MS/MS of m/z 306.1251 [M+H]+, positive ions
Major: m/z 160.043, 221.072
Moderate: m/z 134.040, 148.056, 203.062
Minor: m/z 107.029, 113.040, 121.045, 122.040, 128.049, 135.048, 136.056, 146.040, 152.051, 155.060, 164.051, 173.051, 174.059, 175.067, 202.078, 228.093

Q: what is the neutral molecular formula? C15H16FN3O3
Fragment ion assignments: 203.062 C11H8FN2O+, 174.059 C10H7FN2+, 160.043 C9H5FN2+
Resolved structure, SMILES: COC(=O)C(C)NC(=O)c1cc(C)n(-c2cccc(F)c2)n1
Best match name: methyl (2S)-2-{[1-(3-fluorophenyl)-5-methyl-1H-pyrazol-3-yl]formamido}propanoate
Instrument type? Orbitrap ID-X
Energy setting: NCE 60%
